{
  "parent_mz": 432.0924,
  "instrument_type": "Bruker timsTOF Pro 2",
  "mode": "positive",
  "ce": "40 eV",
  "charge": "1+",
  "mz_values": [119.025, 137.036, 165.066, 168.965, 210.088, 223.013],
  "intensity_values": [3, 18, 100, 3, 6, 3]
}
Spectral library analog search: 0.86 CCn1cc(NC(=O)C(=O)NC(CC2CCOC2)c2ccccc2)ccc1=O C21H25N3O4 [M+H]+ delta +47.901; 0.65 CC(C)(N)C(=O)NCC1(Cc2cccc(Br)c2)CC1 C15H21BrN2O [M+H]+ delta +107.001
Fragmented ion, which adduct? [M+H]+
Suggest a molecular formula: C20H22BrN3O3
Determine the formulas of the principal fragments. 210.088 C9H12N3O3+; 165.066 C8H9N2O2+; 137.036 C6H5N2O2+; 119.025 C6H3N2O+
Output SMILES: CCn1cc(NC(=O)C(=O)NC2(c3ccc(Br)cc3)CCCC2)ccc1=O
